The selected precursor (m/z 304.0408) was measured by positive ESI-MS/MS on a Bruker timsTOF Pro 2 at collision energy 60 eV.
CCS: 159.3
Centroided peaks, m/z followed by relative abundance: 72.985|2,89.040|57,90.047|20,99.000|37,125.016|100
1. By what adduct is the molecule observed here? [M+H]+
2. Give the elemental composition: C12H14ClNO4S
3. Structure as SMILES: Cc1c(Cl)cccc1S(=O)(=O)N1CCC(C(=O)O)C1
